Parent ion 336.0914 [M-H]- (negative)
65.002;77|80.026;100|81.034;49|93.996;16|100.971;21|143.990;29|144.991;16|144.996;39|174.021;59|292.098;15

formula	C16H19NO5S
smiles	Cc1ccccc1C(C)N(C)S(=O)(=O)c1cc(C(=O)O)oc1C
instrument	Bruker timsTOF Pro 2
collision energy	40 eV
ccs	201.8
